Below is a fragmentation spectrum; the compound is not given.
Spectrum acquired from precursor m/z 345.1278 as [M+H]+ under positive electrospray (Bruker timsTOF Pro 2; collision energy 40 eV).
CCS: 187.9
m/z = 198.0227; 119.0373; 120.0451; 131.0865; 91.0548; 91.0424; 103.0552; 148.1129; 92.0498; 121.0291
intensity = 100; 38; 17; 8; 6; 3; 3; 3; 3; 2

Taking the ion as [M+H]+, the neutral mass is 345.1278 - 1.0073 = 344.1205 Da.
formula_candidates=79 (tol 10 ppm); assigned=C18H20N2O3S; error=+3.1 ppm; rdbe=10
The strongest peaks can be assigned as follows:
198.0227 C8H8NO3S+, loss of C10H13N
131.0865 C10H11+, loss of C8H10N2O3S
120.0451 C7H6NO+, loss of C11H15NO2S
119.0373 C7H5NO+, loss of C11H16NO2S
91.0548 C7H7+, loss of C11H14N2O3S
91.0424 C6H5N+, loss of C12H16NO3S
These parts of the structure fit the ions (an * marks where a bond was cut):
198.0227 *C(=O)c1ccc(NS(C)(=O)=O)cc1
131.0865 *CC1(c2ccccc2)CC1
91.0424 *Nc1ccc(*)cc1
It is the C18H20N2O3S compound drawn as CS(=O)(=O)Nc1ccc(C(=O)NCC2(c3ccccc3)CC2)cc1.
